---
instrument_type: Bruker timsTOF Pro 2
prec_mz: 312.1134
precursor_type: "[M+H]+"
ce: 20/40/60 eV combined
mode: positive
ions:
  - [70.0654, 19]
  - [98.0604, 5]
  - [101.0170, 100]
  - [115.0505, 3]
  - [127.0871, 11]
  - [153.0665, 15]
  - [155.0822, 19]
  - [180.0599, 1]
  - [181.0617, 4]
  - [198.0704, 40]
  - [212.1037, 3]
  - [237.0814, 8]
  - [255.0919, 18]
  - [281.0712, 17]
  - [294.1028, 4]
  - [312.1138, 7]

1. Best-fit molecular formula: C12H17N5O3S
2. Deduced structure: CNC(=O)NCC(=O)N1CCCC1C(=O)Nc1nccs1
